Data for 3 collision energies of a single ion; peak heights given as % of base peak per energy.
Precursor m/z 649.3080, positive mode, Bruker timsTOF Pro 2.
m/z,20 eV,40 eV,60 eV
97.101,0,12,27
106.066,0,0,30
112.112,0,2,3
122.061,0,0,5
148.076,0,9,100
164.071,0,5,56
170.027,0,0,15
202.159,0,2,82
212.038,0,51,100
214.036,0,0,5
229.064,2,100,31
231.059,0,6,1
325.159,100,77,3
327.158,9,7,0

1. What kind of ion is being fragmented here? [2M+H]+
2. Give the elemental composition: C16H24N2O3S
3. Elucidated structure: CC(=O)NCc1ccc(S(=O)(=O)NCC2CCCCC2)cc1
